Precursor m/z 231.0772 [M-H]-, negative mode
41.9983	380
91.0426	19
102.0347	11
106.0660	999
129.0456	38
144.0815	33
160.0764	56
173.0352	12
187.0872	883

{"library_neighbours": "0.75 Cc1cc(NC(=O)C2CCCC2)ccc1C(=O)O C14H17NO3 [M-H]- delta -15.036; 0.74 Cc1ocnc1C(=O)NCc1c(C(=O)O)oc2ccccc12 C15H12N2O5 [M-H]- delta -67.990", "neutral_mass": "232.0848", "formula": "C12H12N2O3", "precursor_ion": "C12H11N2O3-", "fragments": "187.0872 C11H11N2O-, 106.0660 C7H8N-, 41.9983 CNO-", "neutral_losses": "CO2 (carbon dioxide) to 187.0872", "groups": "carboxylic acid; lactam; benzene ring", "smiles": "Cc1cccc(N2N=C(C(=O)O)CCC2=O)c1", "instrument": "Orbitrap ID-X, MSn scans merged into one pseudo-MS2", "collision_energy": "NCE 15/20/40/60 merged"}
